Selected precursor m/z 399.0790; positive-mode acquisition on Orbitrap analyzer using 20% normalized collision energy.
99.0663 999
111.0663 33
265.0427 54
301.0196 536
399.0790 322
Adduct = [M+H]+
Formula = C18H15ClN6OS
Fragments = 301.0196 C15H10ClN2OS+, 265.0427 C15H9N2OS+, 99.0663 C3H7N4+
Smiles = Cc1nnc(SCc2nc3ccccc3c(=O)n2-c2ccccc2Cl)n1N
Name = 2-{[(4-amino-5-methyl-4H-1,2,4-triazol-3-yl)thio]methyl}-3-(2-chlorophenyl)-4(3H)-quinazolinone
